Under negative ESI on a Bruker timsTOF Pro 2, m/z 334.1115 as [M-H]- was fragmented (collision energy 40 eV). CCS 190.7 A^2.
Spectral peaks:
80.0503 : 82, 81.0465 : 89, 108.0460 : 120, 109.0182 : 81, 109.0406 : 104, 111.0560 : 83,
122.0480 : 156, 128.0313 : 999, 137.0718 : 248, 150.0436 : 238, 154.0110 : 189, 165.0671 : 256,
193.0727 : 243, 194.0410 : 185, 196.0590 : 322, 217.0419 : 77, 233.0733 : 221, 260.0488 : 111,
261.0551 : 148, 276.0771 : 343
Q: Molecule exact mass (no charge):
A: 335.1194
Q: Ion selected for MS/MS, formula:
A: C15H14F2N5O2-
Q: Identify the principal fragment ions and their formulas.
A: 217.0419 C11H6FN2O2-; 196.0590 C10H8F2NO-; 193.0727 C8H9N4O2-; 154.0110 C7H2F2NO-; 128.0313 C6H4F2N-; 111.0560 C5H7N2O-; 109.0406 C5H5N2O-
Q: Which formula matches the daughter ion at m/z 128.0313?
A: C6H4F2N-
Q: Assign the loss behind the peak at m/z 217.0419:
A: C4H8FN3
Q: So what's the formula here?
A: C15H15F2N5O2
Q: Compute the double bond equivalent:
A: 10
Q: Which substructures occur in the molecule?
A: amide; lactam; benzene ring; aryl fluoride
Q: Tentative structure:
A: n1(C)nnc(NC(=O)C2CC(=O)N(c3cc(F)cc(F)c3)C2)c1C
